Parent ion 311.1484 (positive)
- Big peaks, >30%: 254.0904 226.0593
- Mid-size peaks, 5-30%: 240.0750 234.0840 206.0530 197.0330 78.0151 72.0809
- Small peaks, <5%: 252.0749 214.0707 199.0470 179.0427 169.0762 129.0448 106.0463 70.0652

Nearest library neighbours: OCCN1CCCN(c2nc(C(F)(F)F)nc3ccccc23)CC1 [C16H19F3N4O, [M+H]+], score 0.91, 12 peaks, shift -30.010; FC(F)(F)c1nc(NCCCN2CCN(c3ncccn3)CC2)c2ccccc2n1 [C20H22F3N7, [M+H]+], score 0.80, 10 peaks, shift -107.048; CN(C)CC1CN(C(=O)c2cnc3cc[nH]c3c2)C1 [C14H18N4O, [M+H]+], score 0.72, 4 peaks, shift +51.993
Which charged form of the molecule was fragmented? [M+H]+
State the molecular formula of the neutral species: C15H17F3N4
Top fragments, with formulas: 254.0904 C12H11F3N3+; 240.0750 C11H9F3N3+; 226.0593 C10H7F3N3+; 206.0530 C10H6F2N3+; 72.0809 C4H10N+
Product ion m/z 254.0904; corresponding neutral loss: C3H7N
What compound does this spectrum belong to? 4-(4-methyl-1,4-diazepan-1-yl)-2-(trifluoromethyl)quinazoline
Annotated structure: CN1CCCN(c2nc(C(F)(F)F)nc3ccccc23)CC1
MS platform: Bruker timsTOF Pro 2
CE: 40 eV
CCS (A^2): 163.0
